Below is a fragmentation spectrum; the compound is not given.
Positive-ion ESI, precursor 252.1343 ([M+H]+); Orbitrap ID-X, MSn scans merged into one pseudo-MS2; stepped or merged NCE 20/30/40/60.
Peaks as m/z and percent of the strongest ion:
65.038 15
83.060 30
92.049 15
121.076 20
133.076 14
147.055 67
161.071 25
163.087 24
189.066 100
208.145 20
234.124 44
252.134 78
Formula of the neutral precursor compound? C12H17N3O3. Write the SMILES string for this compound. CCN1C(=O)CCC(C(=O)O)C1c1ccnn1C.
